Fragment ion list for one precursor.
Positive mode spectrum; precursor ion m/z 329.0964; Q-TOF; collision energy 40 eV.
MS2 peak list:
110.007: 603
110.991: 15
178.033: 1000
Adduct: [M+H]+
Formula: C17H16N2O3S
Smiles: CC(=O)Nc1ccccc1OCc1nc(-c2cccs2)oc1C
